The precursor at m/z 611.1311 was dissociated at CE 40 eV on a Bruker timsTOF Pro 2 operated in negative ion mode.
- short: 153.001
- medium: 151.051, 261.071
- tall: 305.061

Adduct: [2M-H]-
Formula: C14H14N2O4S
Precursor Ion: C28H27N4O8S2-
Fragments: 151.051 C7H7N2O2-
Groups: carboxylic acid, amide, pyridine, thiophene
Smiles: Cn1cc(C(=O)NC(CC(=O)O)c2cccs2)ccc1=O
